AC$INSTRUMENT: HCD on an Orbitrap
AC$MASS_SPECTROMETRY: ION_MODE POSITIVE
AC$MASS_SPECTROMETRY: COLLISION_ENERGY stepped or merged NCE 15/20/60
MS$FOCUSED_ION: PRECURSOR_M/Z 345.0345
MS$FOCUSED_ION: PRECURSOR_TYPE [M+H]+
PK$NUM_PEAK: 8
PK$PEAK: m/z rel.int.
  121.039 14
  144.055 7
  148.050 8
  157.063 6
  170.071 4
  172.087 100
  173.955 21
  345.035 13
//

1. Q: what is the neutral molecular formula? C15H13BrN4O
2. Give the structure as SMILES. N#Cc1cccc(N2CCC(Oc3ccncc3Br)C2)n1
